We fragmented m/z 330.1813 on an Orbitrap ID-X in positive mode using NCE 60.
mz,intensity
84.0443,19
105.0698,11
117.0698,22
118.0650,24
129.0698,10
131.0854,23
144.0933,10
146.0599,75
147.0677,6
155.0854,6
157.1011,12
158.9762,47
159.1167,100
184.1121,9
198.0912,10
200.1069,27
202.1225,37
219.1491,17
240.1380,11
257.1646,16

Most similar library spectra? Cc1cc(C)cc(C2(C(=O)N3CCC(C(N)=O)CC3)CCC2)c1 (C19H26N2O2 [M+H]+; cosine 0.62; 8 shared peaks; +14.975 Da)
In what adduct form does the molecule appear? [M+H]+
Formulas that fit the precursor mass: C18H23N3O3 (+0.2 ppm), C10H25ClFN7O2 (-0.6 ppm), C15H24FN3O4 (-3.2 ppm), C13H23F4N3O2 (+4.2 ppm); 18 CHNOPSFCl formulas within 5 ppm
What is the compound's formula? C18H23N3O3
Which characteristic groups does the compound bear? lactam; imide; primary amine; benzene ring
Molecular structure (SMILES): NCCCCCc1cccc2c1CN(C1CCC(=O)NC1=O)C2=O
Which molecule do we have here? Lenalidomide-C5-NH2
